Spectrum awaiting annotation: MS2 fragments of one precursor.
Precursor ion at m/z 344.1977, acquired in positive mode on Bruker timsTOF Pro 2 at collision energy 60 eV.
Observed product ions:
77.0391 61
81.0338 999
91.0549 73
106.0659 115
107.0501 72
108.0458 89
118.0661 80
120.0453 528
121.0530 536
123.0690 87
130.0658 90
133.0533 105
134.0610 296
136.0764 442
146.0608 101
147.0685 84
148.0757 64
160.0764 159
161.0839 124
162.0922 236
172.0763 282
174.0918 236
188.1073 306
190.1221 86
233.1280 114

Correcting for [M+H]+, the parent compound comes out at 344.1977 - 1.0073 = 343.1904 Da.
formula_candidates=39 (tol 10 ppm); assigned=C19H25N3O3; error=+2.4 ppm; rdbe=9
Sub-formulas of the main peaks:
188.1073 C12H14NO+, loss of C7H12N2O2
172.0763 C11H10NO+, loss of C8H16N2O2
136.0764 C8H10NO+, loss of C11H16N2O2
134.0610 C8H8NO+, loss of C11H18N2O2
121.0530 C7H7NO+, loss of C12H19N2O2
120.0453 C7H6NO+, loss of C12H20N2O2
81.0338 C5H5O+, loss of C14H21N3O2
Conclusion: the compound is COc1ccccc1N1CCC(CNC(=O)N(C)Cc2ccco2)C1, formula C19H25N3O3.
